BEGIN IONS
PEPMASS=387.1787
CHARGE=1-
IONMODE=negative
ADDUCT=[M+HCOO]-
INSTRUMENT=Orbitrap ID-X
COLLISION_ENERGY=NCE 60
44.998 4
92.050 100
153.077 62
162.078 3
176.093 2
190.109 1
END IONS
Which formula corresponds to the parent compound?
C17H22N6O2
Write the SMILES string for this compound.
CN(C)c1nc(N2CCOCC2)ncc1NC(=O)Nc1ccccc1
